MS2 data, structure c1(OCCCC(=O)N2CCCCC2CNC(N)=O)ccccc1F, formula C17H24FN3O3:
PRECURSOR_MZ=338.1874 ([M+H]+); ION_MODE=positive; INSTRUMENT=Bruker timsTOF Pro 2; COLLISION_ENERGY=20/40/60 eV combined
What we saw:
strong (>30%): 141.1029 [C7H13N2O+] 321.1616 [C17H22FN2O3+] 209.1290 [C11H17N2O2+]
medium (5-30%): 98.0970 [C6H12N+] 181.0665 [C10H10FO2+] 278.1563 [C16H21FNO2+] 295.1819 [C16H24FN2O2+] 115.1234 [C6H15N2+] 81.0704 [C6H9+] 140.1186 [C7H14N3+] 125.0402 [C7H6FO+] 96.0811 [C6H10N+] 69.0340 [C4H5O+]
